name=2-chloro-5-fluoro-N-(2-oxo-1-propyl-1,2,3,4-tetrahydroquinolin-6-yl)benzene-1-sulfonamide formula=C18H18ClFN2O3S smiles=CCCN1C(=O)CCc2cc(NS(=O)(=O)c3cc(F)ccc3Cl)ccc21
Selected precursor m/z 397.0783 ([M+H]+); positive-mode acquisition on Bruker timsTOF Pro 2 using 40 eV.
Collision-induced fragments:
Strong, above 30% of base peak: 161.072	162.079 [C9H10N2O+]	204.126 | Medium, 5-30%: 133.077	355.032 [C15H13ClFN2O3S+]	397.078 [C18H19ClFN2O3S+] | Weak, below 5%: 203.118 [C12H15N2O+]
Collision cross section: 192.1
